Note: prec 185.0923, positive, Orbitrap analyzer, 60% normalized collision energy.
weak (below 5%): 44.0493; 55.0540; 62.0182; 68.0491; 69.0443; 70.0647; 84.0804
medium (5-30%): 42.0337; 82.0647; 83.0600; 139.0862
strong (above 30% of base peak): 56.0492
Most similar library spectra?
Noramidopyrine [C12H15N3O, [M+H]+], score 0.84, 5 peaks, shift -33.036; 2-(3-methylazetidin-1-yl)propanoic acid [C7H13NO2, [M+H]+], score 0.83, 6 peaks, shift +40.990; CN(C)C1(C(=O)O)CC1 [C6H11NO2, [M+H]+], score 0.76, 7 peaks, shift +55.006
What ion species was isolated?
[M+H]+
Formulas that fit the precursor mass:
C8H12N2O3 (+1.3 ppm), C6H14F2N2S (+2.4 ppm), C5H13FN2O4 (-5.0 ppm)
Q: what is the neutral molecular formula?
C8H12N2O3
Major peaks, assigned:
139.0862 C7H11N2O+, 82.0647 C5H8N+, 56.0492 C3H6N+
Inferred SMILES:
O=C(O)CN1CCN(C2CC2)C1=O
